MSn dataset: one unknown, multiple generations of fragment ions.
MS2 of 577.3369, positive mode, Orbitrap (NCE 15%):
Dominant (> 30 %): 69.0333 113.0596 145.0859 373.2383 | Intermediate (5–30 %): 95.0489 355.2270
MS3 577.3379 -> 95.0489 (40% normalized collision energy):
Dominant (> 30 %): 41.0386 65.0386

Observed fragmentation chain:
C32H49O9+ -(C26H42O8)-> C6H7O+
Q: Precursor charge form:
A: [M+H]+
Q: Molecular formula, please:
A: C32H48O9
Q: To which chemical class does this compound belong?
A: Lipids and lipid-like molecules > Steroids and steroid derivatives > Steroid lactones
Q: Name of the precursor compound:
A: Oleandrin
Q: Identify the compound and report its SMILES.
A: C12CCC3CC(OC4CC(OC)C(O)C(C)O4)CCC3(C)C1CCC1(C)C(C3=CC(=O)OC3)C(OC(C)=O)CC21O
